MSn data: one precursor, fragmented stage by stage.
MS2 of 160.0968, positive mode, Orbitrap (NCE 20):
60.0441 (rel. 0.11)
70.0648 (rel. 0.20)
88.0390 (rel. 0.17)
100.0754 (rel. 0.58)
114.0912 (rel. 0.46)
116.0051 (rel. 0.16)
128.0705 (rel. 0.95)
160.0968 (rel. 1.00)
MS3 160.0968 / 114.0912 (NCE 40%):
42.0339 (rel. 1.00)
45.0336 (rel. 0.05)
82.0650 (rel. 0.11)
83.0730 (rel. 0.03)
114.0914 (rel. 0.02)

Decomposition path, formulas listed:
C7H14NO3+, minus CH2O2 gives C6H12NO+
Adduct	[M+H]+
Formula	C7H13NO3
Smiles	COC1(C)CN(CC(=O)O)C1
